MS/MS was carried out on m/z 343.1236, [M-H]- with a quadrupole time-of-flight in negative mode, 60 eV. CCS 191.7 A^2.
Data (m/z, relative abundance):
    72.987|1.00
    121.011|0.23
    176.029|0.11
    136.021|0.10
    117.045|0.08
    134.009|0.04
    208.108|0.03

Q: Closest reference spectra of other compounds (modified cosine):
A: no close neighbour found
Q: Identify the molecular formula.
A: C17H20N4O2S
Q: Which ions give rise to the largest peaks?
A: 176.029 C8H6N3S-
Q: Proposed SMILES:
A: O=C(Nc1nnc(-c2ccccc2)s1)NC1(C2CCCCO2)CC1
